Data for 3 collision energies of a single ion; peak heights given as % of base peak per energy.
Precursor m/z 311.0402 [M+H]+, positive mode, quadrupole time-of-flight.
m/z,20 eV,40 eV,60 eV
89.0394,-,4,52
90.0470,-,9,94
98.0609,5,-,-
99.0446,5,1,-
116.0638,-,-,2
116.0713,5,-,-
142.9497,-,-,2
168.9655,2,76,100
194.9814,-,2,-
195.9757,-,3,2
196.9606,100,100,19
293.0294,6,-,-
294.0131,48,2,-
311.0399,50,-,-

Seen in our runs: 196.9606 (C8H6BrO+) tops the low-energy scan, 168.9655 (C7H6Br+) tops the high-energy scan.
Which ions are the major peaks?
294.0131 C13H13BrNO2+; 196.9606 C8H6BrO+; 168.9655 C7H6Br+; 90.0470 C7H6+; 89.0394 C7H5+
Proposed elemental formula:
C13H15BrN2O2
Translate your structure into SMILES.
Cc1cc(Br)cc(C(=O)NC2CCC(=O)NC2)c1
Name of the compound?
3-bromo-5-methyl-N-(6-oxopiperidin-3-yl)benzamide
